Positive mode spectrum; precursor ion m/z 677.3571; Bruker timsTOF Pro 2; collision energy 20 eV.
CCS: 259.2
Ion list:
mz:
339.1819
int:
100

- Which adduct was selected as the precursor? [2M+H]+
- Monoisotopic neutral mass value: 338.1743
- Determine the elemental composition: C19H22N4O2
- Precursor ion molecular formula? C38H45N8O4+
- What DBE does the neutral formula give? 11
